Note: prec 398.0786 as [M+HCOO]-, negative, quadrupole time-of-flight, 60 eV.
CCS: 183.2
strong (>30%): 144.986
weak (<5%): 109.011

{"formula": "C15H16ClF4NO2", "fragments": "144.986 C6H3ClFO-", "name": "2-(2-chloro-4-fluorophenoxy)-N-[3-(trifluoromethyl)cyclohexyl]acetamide", "smiles": "O=C(COc1ccc(F)cc1Cl)NC1CCCC(C(F)(F)F)C1"}
